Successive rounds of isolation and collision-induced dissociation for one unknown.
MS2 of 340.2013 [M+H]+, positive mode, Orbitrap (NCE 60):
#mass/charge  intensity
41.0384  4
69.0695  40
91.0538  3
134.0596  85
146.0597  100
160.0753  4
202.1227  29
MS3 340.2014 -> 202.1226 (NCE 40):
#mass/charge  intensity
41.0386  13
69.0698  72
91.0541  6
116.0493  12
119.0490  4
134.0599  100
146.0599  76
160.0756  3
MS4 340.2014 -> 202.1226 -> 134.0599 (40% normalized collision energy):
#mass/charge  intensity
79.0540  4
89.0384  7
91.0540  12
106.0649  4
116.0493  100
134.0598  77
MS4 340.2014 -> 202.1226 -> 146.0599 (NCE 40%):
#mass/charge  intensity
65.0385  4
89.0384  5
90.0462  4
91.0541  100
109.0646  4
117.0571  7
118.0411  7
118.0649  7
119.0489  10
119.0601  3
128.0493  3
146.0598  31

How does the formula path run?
C20H26N3O2+ -(C7H10N2O)-> C13H16NO+ -(C5H8)-> C8H8NO+
C20H26N3O2+ -(C7H10N2O)-> C13H16NO+ -(C4H8)-> C9H8NO+
Formula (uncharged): C20H25N3O2. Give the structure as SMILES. c1ccc2c(c1)C(=O)N(C(C(=O)NCCn1cccc1)C(C)CC)C2.
